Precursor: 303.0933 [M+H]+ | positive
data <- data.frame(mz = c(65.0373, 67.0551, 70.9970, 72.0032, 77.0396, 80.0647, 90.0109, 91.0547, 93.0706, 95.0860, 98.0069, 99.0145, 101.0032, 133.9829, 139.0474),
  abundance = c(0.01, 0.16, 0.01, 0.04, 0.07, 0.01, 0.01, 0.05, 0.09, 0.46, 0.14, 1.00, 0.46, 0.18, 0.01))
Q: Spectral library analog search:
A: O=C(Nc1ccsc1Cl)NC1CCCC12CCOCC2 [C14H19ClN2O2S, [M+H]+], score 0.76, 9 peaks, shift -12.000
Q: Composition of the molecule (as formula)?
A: C13H19ClN2O2S
Q: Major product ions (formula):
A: 133.9829 C4H5ClNS+, 99.0145 C4H5NS+, 98.0069 C4H4NS+, 95.0860 C7H11+, 67.0551 C5H7+
Q: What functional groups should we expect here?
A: alcohol, urea, thiophene, aryl chloride
Q: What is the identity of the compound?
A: 3-(2-chlorothiophen-3-yl)-1-[4-(hydroxymethyl)cyclohexyl]-1-methylurea
Q: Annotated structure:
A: CN(C(=O)Nc1ccsc1Cl)C1CCC(CO)CC1
Q: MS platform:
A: Bruker timsTOF Pro 2
Q: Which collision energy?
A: 60 eV
Q: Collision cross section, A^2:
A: 165.7
